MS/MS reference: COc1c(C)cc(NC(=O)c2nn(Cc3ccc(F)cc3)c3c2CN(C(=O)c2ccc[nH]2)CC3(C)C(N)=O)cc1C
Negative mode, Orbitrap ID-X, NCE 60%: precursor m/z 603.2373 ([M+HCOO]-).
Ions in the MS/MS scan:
above 30% of base peak: m/z 66.0348, 135.0690, 297.1347
5-30%: m/z 109.0407, 134.0724, 162.0560, 175.0624, 254.1292, 282.1113, 406.1795
below 5%: m/z 61.9882, 91.0301, 132.0567, 270.1039, 311.1506, 379.1692
